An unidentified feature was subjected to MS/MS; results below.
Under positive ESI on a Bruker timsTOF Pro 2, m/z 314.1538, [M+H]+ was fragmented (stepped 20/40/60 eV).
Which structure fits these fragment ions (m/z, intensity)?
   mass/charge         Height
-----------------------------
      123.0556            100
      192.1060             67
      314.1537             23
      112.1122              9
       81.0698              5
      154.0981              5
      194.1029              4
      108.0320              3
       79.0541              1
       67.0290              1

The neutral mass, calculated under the [M+H]+ assumption, is 314.1538 - 1.0073 = 313.1465 Da.
34 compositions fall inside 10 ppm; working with C14H23N3O3S (+1.6 ppm; RDBE 5).
Product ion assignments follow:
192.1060 C8H18NO2S+, loss of C6H6N2O
154.0981 C7H12N3O+, loss of C7H12O2S
123.0556 C6H7N2O+, loss of C8H17NO2S
112.1122 C7H14N+, loss of C7H10N2O3S
81.0698 C6H9+, loss of C8H15N3O3S
Proposed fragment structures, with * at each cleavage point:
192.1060 *N(C)C1CCCCC1S(C)(=O)=O
154.0981 *N(C)C(=O)c1cc(CC)n[nH]1
123.0556 *C(=O)c1cc(CC)n[nH]1
112.1122 *C1CCCCC1N(*)C
In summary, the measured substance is n1[nH]c(C(=O)N(C)C2CCCCC2S(C)(=O)=O)cc1CC, of composition C14H23N3O3S.
